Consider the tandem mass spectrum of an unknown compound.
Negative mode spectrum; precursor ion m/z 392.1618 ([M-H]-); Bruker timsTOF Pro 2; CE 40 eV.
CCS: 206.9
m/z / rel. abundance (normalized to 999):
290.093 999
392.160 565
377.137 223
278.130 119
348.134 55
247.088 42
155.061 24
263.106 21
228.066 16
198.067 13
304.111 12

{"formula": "C22H23N3O4", "smiles": "COc1cccc(-c2cc(NC(=O)C3COCCO3)n(-c3ccc(C)cc3)n2)c1"}
